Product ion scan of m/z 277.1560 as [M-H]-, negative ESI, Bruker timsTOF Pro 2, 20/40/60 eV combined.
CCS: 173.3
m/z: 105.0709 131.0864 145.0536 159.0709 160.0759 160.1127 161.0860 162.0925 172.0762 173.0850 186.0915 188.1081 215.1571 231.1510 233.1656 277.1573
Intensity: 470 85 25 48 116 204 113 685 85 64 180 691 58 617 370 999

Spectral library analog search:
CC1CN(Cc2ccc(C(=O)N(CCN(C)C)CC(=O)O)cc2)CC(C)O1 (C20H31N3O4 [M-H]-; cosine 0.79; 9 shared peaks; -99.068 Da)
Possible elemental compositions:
C15H22N2O3 (+0.8 ppm), C12H23FN2O4 (-3.3 ppm), C13H27O4P (-5.1 ppm), C14H27ClO3 (-5.7 ppm), C8H19FN8O2 (+6.4 ppm); 13 CHNOPSFCl formulas within 10 ppm
Best-fit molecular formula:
C15H22N2O3
Q: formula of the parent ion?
C15H21N2O3-
Annotated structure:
Cc1ccc(C)c(C(=O)N(CCN(C)C)CC(=O)O)c1
